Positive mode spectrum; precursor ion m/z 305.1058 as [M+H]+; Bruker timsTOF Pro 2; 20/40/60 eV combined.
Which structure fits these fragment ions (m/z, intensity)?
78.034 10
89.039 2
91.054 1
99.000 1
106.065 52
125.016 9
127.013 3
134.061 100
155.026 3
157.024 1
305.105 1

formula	C16H17ClN2O2
smiles	COc1cccc(Cl)c1CNC(=O)CCc1ccccn1
